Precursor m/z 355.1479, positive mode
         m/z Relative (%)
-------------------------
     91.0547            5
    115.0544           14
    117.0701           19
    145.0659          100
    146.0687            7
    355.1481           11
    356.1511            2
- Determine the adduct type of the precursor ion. [M+H]+
- Empirical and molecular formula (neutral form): C20H22N2O2S
- Report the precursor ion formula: C20H23N2O2S+
- Label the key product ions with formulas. 145.0659 C10H9O+, 117.0701 C9H9+, 115.0544 C9H7+, 91.0547 C7H7+
- Functional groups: amide, benzene ring, thiophene
- Structure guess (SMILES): O=C(c1ccc2c(c1)CCC2)N1CCCN(C(=O)c2cccs2)CC1
- Instrument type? Bruker timsTOF Pro 2
- CE: 20/40/60 eV combined
- CCS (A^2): 182.6
